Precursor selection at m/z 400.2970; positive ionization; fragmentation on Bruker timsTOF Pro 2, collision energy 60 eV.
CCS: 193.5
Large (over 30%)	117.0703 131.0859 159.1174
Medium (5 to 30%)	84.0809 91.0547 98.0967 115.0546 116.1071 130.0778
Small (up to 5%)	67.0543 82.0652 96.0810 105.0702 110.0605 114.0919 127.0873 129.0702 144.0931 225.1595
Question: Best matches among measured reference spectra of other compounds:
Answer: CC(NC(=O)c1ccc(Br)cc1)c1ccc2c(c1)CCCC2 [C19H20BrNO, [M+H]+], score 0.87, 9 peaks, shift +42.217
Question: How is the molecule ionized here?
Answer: [M+H]+
Question: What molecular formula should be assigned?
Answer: C24H37N3O2
Question: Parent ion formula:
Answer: C24H38N3O2+
Question: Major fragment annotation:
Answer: 159.1174 C12H15+, 131.0859 C10H11+, 117.0703 C9H9+, 98.0967 C6H12N+, 84.0809 C5H10N+
Question: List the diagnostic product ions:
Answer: 91.0547 = benzyl/tropylium, 84.0809 = tetrahydropyridinium (piperidine type)
Question: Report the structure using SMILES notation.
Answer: CC(NC(=O)N1CCC(OCCN2CCCC2)CC1)c1ccc2c(c1)CCCC2
